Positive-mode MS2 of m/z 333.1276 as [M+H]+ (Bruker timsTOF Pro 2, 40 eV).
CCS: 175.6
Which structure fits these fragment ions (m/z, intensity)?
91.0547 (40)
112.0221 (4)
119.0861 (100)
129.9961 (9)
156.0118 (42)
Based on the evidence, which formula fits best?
C17H20N2O3S
Structure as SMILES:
CC(NC(=O)CC(C)(C)c1ccccc1)c1ncc(C(=O)O)s1
